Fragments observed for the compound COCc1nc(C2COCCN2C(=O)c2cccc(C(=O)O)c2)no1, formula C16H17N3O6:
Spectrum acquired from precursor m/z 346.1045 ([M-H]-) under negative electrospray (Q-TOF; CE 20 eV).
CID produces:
# mz	I	Annotation
97.0048	8	C3HN2O2-
113.0357	43	C4H5N2O2-
121.0299	3	C7H5O2-
165.0202	7
188.0718	22	C11H10NO2-
189.0301	3
230.0939	6	C12H12N3O2-
232.0618	26	C12H10NO4-
236.0552	3
259.0740	10	C13H11N2O4-
302.1151	10	C15H16N3O4-
346.1051	100	C16H16N3O6-
CCS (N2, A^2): 177.4
